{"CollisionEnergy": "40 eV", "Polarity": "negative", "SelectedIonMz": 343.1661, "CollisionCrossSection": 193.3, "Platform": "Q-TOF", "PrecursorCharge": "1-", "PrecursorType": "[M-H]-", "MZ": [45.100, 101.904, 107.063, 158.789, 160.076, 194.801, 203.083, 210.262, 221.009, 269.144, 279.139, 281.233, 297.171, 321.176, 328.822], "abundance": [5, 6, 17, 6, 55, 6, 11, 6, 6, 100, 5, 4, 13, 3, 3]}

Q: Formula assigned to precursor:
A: C19H23N2O4-
Q: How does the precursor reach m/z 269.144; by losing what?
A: C2H4NO2
Q: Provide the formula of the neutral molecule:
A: C19H24N2O4
Q: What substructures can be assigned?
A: carboxylic acid, amide, lactam, benzene ring, piperidine
Q: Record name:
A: 3-{1-[4-(2-oxopyrrolidin-1-yl)benzoyl]piperidin-2-yl}propanoic acid
Q: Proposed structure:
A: O=C(O)CCC1CCCCN1C(=O)c1ccc(N2CCCC2=O)cc1
